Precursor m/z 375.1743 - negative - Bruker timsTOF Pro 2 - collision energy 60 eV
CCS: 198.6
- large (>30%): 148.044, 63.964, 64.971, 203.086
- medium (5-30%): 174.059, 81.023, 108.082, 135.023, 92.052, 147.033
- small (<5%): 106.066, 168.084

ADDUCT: [M-H]-
FORMULA: C20H28N2O3S
SMILES: S(=O)(=O)(NC1CCCC1)C1CN(C(=O)CC2CC(c3ccccc3)C2)C1
